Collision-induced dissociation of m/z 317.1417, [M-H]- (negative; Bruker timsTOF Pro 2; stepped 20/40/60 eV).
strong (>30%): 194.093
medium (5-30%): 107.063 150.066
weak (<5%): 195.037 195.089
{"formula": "C16H19FN4O2", "fragments": "194.093 C9H12N3O2-; 150.066 C7H8N3O-", "smiles": "CC1Cc2c(C(=O)NCCc3ncccc3F)n[nH]c2C(C)O1"}
